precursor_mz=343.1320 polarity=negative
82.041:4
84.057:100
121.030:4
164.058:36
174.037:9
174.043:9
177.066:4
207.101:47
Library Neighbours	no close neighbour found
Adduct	[M-H]-
Neutral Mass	344.1397
Formula	C16H17FN6O2
Groups	amide; benzene ring; pyrazole; pyrimidine; aryl fluoride
Smiles	c1nn(C)c2nc(NCCNC(=O)Cc3ccc(F)cc3)[nH]c(=O)c12
Instrument	Bruker timsTOF Pro 2
Collision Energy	60 eV
Ccs	192.6
